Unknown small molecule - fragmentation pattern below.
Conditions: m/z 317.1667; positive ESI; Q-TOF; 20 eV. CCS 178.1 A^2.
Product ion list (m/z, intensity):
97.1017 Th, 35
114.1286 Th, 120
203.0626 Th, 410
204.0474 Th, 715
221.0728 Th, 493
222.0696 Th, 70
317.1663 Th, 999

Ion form [M+H]+; neutral M computed as 317.1667 - 1.0073 = 316.1594.
Accurate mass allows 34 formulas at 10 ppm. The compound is C18H21FN2O2 (+2.3 ppm, 9 rings plus double bonds).
Major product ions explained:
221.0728 C11H10FN2O2+, loss of C7H12
204.0474 C11H7FNO2+, loss of C7H15N
203.0626 C11H8FN2O+, loss of C7H14O
114.1286 C7H16N+, loss of C11H6FNO2
97.1017 C7H13+, loss of C11H9FN2O2
Structural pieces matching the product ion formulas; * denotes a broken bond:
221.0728 *NC(=O)c1c[nH]c2c(C)cc(F)cc2c1=O
204.0474 *C(=O)c1c[nH]c2c(C)cc(F)cc2c1=O
114.1286 *NC1CCCC1(C)C
97.1017 *C1CCCC1(C)C
The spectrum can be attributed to N-(2,2-dimethylcyclopentyl)-6-fluoro-8-methyl-4-oxo-1,4-dihydroquinoline-3-carboxamide, C18H21FN2O2, Cc1cc(F)cc2c(=O)c(C(=O)NC3CCCC3(C)C)c[nH]c12.
